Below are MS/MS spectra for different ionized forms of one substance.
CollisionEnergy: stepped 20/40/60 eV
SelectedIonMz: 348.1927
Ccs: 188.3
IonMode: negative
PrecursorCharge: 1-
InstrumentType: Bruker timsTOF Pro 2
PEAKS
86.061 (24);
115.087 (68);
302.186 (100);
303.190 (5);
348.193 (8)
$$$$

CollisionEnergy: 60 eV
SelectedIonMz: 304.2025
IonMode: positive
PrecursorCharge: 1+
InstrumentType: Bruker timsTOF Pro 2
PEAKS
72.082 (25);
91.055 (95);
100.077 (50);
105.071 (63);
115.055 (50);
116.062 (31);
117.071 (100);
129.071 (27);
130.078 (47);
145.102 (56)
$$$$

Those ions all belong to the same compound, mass 303.1945 from 348.1927 as [M+HCOO]-, 303.1952 from 304.2025 as [M+H]+.
- MolecularFormula: C17H25N3O2
- Assign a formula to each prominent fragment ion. from the [M+HCOO]- precursor, 302.186 C17H24N3O2-; 115.087 C5H11N2O-; 86.061 C4H8NO-
- What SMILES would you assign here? N(C(=O)NCC(C)(C)C(N)=O)C1CCCCc2ccccc21
